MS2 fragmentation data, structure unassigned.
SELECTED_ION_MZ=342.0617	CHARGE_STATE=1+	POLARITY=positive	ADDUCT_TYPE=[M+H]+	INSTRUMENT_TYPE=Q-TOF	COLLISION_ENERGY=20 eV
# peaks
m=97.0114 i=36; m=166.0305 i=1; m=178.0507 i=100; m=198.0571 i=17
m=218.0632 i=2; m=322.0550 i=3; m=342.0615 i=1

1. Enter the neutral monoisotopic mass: 341.0533
2. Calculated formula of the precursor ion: C15H14F2NO4S+
3. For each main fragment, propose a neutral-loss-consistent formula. 322.0550 C15H13FNO4S+
4. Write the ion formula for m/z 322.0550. C15H13FNO4S+
5. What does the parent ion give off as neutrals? FH (hydrogen fluoride) to 322.0550
6. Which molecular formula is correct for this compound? C15H13F2NO4S
7. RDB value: 9
8. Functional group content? ester, amide, methoxy, benzene ring, thiophene
9. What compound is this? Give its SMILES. COC(=O)c1ccc(NC(=O)Cc2ccsc2)c(OC(F)F)c1
